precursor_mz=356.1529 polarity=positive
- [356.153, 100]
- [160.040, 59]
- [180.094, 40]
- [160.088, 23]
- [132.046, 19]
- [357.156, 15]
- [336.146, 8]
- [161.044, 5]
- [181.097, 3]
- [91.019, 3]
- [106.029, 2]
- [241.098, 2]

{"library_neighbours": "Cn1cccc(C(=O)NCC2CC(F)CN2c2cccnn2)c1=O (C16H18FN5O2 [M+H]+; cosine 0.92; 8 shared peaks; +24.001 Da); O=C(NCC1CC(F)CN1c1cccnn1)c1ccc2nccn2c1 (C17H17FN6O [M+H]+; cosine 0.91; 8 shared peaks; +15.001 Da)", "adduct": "[M+H]+", "candidate_formulas": "C18H18FN5O2 (+3.3 ppm), C11H26N5O4PS (+3.7 ppm), C16H26N3O2PS (-7.6 ppm), C15H24F3NO3S (+7.7 ppm); 55 CHNOPSFCl formulas within 10 ppm", "formula": "C18H18FN5O2", "fragments": "336.146 C18H18N5O2+; 180.094 C9H11FN3+; 160.040 C9H6NO2+", "groups": "amide; benzene ring; pyrrolidine", "smiles": "Cc1nc2c(C(=O)NCC3CC(F)CN3c3cccnn3)cccc2o1", "instrument": "Bruker timsTOF Pro 2", "collision_energy": "stepped 20/40/60 eV"}
